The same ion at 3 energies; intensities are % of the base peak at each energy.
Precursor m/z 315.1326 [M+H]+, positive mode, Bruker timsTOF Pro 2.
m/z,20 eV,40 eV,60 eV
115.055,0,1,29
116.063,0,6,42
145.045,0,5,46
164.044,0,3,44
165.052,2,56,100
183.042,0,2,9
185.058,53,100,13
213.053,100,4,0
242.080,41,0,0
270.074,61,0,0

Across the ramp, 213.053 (C11H8F3O+) is the base peak at the low end and 165.052 (C10H7F2+) at the high end.
- Which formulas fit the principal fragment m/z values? 270.074 C13H11F3NO2+; 242.080 C12H11F3NO+; 213.053 C11H8F3O+; 185.058 C10H8F3+; 165.052 C10H7F2+; 145.045 C10H6F+
- What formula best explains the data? C15H17F3N2O2
- Compound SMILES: CCNC(=O)CNC(=O)C1(c2cccc(C(F)(F)F)c2)CC1
